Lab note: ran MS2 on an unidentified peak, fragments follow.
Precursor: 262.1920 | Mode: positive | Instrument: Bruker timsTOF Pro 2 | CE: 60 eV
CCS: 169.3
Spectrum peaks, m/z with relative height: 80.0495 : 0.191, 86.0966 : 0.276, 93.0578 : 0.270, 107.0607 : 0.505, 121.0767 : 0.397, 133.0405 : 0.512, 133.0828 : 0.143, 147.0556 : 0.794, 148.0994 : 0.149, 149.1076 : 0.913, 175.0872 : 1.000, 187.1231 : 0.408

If [M+H]+ is correct, the neutral compound is 262.1920 - 1.0073 = 261.1847 Da.
Mass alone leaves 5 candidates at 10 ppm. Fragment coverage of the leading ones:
C12H24FN3O2 -2.0 ppm, 5%
C15H23N3O +2.3 ppm, 97%
C13H28NO2P -4.0 ppm, 32%
C14H28ClNO -4.7 ppm, 32%
C8H20FN9 +8.2 ppm, 75%
m/z 133.0405 is explained by C15H23N3O as C7H5N2O+; no subformula of C8H20FN9 matches it.
We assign C15H23N3O, which fits the MS/MS peaks best (+2.3 ppm; RDBE = 6).
Breaking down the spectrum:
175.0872 C10H11N2O+, loss of C5H13N
149.1076 C9H13N2+, loss of C6H11NO
147.0556 C8H7N2O+, loss of C7H17N
133.0405 C7H5N2O+, loss of C8H19N
107.0607 C6H7N2+, loss of C9H17NO
Interpreted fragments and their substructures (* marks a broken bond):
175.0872 *C(=O)Nc1cnc2c(c1)CCCC2
149.1076 *Nc1cnc2c(c1)CCCC2
Identified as CCCC(C)(N)C(=O)Nc1cnc2c(c1)CCCC2 (molecular formula C15H23N3O).
